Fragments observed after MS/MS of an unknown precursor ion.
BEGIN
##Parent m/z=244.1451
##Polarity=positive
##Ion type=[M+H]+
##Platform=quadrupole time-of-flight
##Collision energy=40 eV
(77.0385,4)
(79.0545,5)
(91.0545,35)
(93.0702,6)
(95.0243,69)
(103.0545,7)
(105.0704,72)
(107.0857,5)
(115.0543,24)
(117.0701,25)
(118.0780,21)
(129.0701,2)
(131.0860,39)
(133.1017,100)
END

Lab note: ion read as [M+H]+, so M = 244.1451 - 1.0073 = 243.1378 Da.
Filtering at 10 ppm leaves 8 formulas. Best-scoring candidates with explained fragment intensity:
C11H18FN3O2 -2.0 ppm, 76%
C14H17N3O +2.7 ppm, 100%
C7H14FN9 +9.1 ppm, 83%
With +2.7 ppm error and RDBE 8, C14H17N3O fits the fragments better than the alternatives.
MS2 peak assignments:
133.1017 C10H13+, loss of C4H5N3O
131.0860 C10H11+, loss of C4H7N3O
105.0704 C8H9+, loss of C6H9N3O
95.0243 C4H3N2O+, loss of C10H15N
91.0545 C7H7+, loss of C7H11N3O; benzyl/tropylium
Bond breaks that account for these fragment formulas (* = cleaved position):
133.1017 *CCc1cc(C)cc(C)c1
131.0860 *CCc1cc(C)cc(C)c1
105.0704 *c1cc(C)cc(C)c1
95.0243 *C(=O)c1cc[nH]n1
Structure: Cc1cc(C)cc(CCNC(=O)c2cc[nH]n2)c1 (C14H17N3O).
